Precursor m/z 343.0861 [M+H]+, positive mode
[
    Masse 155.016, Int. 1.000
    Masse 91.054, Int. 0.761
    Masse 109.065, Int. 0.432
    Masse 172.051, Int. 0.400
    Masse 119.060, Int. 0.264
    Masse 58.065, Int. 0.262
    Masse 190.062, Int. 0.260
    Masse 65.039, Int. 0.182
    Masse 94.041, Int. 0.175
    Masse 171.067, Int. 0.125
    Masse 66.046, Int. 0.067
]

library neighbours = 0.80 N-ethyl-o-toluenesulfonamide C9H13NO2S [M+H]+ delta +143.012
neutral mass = 342.0787
formula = C16H14N4O3S
fragments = 172.051 C9H6N3O+, 171.067 C9H7N4+, 155.016 C7H7O2S+, 91.054 C7H7+
smiles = Cc1ccc(S(=O)(=O)NC(=O)c2cnn(-c3ccccc3)n2)cc1
instrument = Orbitrap ID-X, MSn scans merged into one pseudo-MS2
collision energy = NCE 20/30/40/60 merged
